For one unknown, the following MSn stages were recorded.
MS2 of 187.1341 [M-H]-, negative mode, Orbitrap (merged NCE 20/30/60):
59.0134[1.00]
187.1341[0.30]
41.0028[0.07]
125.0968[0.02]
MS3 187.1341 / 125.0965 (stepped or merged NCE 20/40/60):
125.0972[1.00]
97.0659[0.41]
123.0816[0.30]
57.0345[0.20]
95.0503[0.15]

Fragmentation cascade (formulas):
C10H19O3-, minus C2H6O2 gives C8H13O-
Q: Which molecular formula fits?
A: C10H20O3
Q: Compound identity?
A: 3-hydroxydecanoic acid
Q: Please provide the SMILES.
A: CCCCCCCC(O)CC(=O)O
